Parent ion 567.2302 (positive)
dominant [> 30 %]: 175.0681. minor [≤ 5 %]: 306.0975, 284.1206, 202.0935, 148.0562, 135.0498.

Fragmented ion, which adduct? [2M+H]+. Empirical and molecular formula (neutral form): C16H14FN3O. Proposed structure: Cc1ccn(Cc2ccn(-c3cccc(F)c3)n2)c(=O)c1. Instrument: Bruker timsTOF Pro 2. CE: 60 eV. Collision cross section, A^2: 229.0.
